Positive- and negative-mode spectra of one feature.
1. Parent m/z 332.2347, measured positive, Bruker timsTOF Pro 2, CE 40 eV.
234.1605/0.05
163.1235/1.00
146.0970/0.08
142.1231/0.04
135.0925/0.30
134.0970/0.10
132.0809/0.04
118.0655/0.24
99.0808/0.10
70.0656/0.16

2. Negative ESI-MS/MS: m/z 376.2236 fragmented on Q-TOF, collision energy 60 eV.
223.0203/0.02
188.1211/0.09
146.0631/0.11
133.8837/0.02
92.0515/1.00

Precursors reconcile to 331.2274 from 332.2347 as [M+H]+; 331.2254 from 376.2236 as [M+HCOO]-.
Identify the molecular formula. C19H29N3O2. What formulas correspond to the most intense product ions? from the [M+HCOO]- precursor, 188.1211 C11H14N3-; 146.0631 C9H8NO-; 92.0515 C6H6N-. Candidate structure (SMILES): CC(NC(=O)CC(C)(C)C)C(=O)N1CCC(Nc2ccccc2)C1.
